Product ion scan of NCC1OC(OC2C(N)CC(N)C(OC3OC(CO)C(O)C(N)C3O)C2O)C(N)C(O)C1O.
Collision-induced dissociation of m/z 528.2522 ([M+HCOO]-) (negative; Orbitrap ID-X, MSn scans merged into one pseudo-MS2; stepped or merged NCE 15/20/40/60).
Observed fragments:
59.013 100 C2H3O2-
482.245 91 C18H36N5O10-
321.177 43 C12H25N4O6-
161.092 37
100.040 24 C4H6NO2-
88.040 15 C3H6NO2-
160.061 13 C6H10NO4-
71.014 12 C3H3O2-
89.024 10 C3H5O3-
118.051 7 C4H8NO3-
112.040 6 C5H6NO2-
